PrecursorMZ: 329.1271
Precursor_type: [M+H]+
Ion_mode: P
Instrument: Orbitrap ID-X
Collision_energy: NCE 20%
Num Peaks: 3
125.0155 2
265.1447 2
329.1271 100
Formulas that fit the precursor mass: C8H21ClN8O2S (+0.5 ppm), C16H17ClN6 (-1.5 ppm), C14H21FN4S2 (+2.0 ppm); 28 CHNOPSFCl formulas within 5 ppm. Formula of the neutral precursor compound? C16H17ClN6. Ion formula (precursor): C16H18ClN6+. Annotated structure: Clc1ccccc1Cn1nnc2c(N3CCCCC3)ncnc21. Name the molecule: 3-(2-chlorobenzyl)-7-(1-piperidinyl)-3H-[1,2,3]triazolo[4,5-d]pyrimidine.
